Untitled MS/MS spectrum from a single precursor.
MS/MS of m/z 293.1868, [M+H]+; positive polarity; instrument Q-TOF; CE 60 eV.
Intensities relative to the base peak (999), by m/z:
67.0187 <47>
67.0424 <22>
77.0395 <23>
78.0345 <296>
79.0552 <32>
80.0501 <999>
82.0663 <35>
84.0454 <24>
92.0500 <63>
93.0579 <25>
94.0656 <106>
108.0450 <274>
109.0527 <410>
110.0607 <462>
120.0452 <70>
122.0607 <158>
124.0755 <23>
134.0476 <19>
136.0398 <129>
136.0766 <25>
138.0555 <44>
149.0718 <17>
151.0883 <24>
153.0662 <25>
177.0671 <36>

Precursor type [M+H]+; M(neutral) = 293.1868 - 1.0073 = 292.1795 Da.
Candidate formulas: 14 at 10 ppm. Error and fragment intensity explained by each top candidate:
C9H24N8OS +0.5 ppm, 66%
C16H24N2O3 +2.8 ppm, 99%
C10H25N6O2P +6.4 ppm, 65%
C9H21FN8O2 +8.1 ppm, 66%
Formula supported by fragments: C16H24N2O3, +2.8 ppm, RDBE 6.
Reading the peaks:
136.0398 C7H6NO2+, loss of C9H19NO
122.0607 C7H8NO+, loss of C9H17NO2
110.0607 C6H8NO+, loss of C10H17NO2
109.0527 C6H7NO+, loss of C10H18NO2
108.0450 C6H6NO+, loss of C10H19NO2
80.0501 C5H6N+, loss of C11H19NO3
78.0345 C5H4N+, loss of C11H21NO3
Annotation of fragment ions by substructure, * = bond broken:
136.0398 *C(=O)c1ccn(C)c(=O)c1
122.0607 *C(=O)N1CCCC(*)CC1
110.0607 *c1ccn(C)c(=O)c1
109.0527 *c1ccn(C)c(=O)c1
Result: 1-methyl-4-(4-propoxyazepane-1-carbonyl)-1,2-dihydropyridin-2-one | C16H24N2O3 | CCCOC1CCCN(C(=O)c2ccn(C)c(=O)c2)CC1
The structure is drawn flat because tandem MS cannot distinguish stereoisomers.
